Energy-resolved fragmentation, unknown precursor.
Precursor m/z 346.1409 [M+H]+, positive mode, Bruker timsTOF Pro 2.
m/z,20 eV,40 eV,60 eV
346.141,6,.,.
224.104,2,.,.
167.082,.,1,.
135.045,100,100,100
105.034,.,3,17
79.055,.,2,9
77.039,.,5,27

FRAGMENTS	135.045 C8H7O2+; 105.034 C7H5O+; 77.039 C6H5+
FORMULA	C17H19N3O5
SMILES	COC(=O)c1c(C)nn(CC(=O)NCc2ccc3c(c2)OCO3)c1C
